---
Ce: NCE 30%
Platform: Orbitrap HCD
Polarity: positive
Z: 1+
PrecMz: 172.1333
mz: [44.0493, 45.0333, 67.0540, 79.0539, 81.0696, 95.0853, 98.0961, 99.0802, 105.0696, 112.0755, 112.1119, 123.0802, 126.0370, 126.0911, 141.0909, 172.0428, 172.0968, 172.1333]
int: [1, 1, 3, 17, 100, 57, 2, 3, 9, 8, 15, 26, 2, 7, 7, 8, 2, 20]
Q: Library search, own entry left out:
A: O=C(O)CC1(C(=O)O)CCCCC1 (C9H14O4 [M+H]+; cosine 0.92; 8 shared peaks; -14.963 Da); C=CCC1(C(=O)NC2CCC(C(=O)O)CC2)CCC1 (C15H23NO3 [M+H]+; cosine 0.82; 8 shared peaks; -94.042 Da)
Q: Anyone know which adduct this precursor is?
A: [M+H]+
Q: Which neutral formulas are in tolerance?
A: C9H17NO2 (+0.6 ppm)
Q: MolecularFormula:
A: C9H17NO2
Q: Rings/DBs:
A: 2
Q: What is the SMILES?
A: CNC1(CC(=O)O)CCCCC1
